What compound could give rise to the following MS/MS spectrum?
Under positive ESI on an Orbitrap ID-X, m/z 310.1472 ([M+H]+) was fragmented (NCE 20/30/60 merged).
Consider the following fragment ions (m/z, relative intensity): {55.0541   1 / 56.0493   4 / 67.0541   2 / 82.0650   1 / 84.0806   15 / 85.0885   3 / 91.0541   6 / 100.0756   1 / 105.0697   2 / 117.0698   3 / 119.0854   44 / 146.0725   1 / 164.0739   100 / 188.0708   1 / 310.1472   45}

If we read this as [M+H]+, the neutral should be 310.1472 - 1.0073 = 309.1399 Da.
formula_candidates=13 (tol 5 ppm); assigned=C16H23NO3S; error=+0.2 ppm; rdbe=6
MS2 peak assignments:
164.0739 C6H14NO2S+, loss of C10H10O
119.0854 C9H11+, loss of C7H13NO3S
91.0541 C7H7+, loss of C9H17NO3S; benzyl/tropylium
85.0885 C5H11N+, loss of C11H13O3S
84.0806 C5H10N+, loss of C11H14O3S
56.0493 C3H6N+, loss of C13H18O3S
Conclusion: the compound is CCc1cccc(CC(=O)N2CCC(CS(C)(=O)=O)C2)c1, formula C16H23NO3S.
A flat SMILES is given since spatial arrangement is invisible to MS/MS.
